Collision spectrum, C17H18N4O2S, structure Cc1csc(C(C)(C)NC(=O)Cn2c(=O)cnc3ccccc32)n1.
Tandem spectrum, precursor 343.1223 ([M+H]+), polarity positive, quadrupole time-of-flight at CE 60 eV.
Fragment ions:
73.0119 84
77.0402 22
100.0222 109
104.0499 31
112.0223 101
131.0611 422
140.0534 999
159.0553 25
